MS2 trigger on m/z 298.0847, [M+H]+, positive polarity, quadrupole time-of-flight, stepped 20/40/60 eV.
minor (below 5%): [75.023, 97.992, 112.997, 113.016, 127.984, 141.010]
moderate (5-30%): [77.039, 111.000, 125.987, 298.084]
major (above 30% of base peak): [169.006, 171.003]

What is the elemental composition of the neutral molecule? C14H16ClNO4. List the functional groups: carboxylic acid; amide; methoxy; benzene ring; piperidine; aryl chloride. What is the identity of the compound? 1-(2-chloro-4-methoxybenzoyl)piperidine-4-carboxylic acid. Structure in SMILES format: COc1ccc(C(=O)N2CCC(C(=O)O)CC2)c(Cl)c1.
